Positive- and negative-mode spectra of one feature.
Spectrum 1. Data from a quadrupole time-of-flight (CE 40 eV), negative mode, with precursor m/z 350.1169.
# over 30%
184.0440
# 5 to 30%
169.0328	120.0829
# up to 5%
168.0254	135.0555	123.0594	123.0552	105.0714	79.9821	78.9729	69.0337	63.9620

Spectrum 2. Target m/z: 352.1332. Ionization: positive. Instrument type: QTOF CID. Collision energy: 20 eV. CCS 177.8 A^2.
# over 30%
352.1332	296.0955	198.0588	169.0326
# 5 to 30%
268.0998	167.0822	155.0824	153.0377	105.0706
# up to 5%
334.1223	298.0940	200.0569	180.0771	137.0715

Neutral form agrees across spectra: 351.1242 from 350.1169 as [M-H]-, 351.1259 from 352.1332 as [M+H]+.
formula	C16H21N3O4S
fragments	from the [M-H]- precursor, 184.0440 C8H10NO2S-, 169.0328 C8H9O2S-, 123.0552 C6H7N2O-, 105.0714 C8H9-, 79.9821 H2NO2S-
smiles	Cc1noc(C2OCCC2CNS(=O)(=O)c2ccc(C)c(C)c2)n1
name	3,4-dimethyl-N-{[(2S,3S)-2-(3-methyl-1,2,4-oxadiazol-5-yl)oxolan-3-yl]methyl}benzene-1-sulfonamide
